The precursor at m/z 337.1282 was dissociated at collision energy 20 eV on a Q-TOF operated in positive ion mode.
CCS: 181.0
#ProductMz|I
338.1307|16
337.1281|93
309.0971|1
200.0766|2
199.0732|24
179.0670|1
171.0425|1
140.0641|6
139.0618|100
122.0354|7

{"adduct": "[M+H]+", "formula": "C16H15F3N4O", "precursor_ion": "C16H16F3N4O+", "rdbe": "10", "smiles": "Nc1ncncc1C(=O)NC1(c2cccc(C(F)(F)F)c2)CCC1"}
